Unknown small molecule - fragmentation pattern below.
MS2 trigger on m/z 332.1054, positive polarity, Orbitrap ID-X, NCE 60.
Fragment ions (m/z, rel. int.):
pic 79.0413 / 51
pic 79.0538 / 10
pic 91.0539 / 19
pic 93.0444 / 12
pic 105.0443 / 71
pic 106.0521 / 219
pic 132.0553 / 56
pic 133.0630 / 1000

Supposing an [M+H]+ ion, M works out to 332.1054 - 1.0073 = 331.0981 Da.
Taking C16H17N3O3S from the 34 candidates at 5 ppm (-2.8 ppm error, RDBE 10).
Fragment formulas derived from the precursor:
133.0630 C7H7N3+, loss of C9H11O3S
132.0553 C7H6N3+, loss of C9H12O3S
Substructure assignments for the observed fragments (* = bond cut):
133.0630 *Nc1ccn2nccc2c1
132.0553 *Nc1ccn2nccc2c1
Structure: CCOc1ccc(S(=O)(=O)Nc2ccn3nccc3c2)cc1C (C16H17N3O3S).
